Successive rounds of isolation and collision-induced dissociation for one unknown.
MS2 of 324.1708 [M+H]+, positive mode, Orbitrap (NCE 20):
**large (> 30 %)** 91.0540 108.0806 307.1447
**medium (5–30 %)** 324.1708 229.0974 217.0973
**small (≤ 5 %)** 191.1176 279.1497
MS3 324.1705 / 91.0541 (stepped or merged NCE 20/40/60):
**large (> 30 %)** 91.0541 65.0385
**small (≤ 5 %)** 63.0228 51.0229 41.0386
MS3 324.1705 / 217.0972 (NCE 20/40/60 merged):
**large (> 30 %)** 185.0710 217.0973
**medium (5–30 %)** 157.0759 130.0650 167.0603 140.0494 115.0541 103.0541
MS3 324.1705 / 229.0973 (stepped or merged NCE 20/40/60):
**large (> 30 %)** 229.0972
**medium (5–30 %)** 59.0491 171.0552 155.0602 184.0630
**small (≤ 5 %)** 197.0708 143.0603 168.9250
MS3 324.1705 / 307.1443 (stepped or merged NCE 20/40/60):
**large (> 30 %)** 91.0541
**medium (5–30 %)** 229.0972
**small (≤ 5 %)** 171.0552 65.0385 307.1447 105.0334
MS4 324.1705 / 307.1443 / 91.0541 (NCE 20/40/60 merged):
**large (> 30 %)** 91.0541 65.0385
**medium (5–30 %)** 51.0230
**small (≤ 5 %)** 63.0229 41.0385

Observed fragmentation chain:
C19H22N3O2+, minus C12H15N3O2 gives C7H7+
C19H22N3O2+, minus C7H9N gives C12H13N2O2+
C19H22N3O2+, minus C6H9N gives C13H13N2O2+
C19H22N3O2+, minus H3N gives C19H19N2O2+, minus C12H12N2O2 gives C7H7+
- Which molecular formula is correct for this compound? C19H21N3O2
- Annotation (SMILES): COCCn1ccc2c(NC(=O)NCc3ccccc3)cccc21
